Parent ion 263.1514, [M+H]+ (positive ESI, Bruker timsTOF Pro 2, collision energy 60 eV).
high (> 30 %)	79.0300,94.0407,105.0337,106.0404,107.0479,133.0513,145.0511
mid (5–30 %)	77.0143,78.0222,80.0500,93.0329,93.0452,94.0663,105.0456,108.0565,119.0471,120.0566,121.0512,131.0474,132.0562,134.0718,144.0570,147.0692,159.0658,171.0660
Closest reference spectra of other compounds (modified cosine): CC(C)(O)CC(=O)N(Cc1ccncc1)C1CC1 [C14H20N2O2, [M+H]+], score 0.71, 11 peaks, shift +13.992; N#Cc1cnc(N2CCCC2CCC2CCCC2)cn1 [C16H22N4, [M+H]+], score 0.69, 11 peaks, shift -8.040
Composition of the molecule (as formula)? C13H18N4O2
Identify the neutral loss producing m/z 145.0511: C6H14O2
Structure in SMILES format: COCC1CN(c2cnc(C#N)cn2)CC(C)(C)O1
